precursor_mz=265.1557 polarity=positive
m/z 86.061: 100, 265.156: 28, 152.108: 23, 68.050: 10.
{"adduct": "[M+H]+", "formula": "C14H20N2O3", "fragments": "152.108 C9H14NO+; 86.061 C4H8NO+; 68.050 C4H6N+", "smiles": "Cc1cccc(OCCNC(=O)C2CC(O)CN2)c1", "instrument": "Bruker timsTOF Pro 2", "collision_energy": "stepped 20/40/60 eV"}
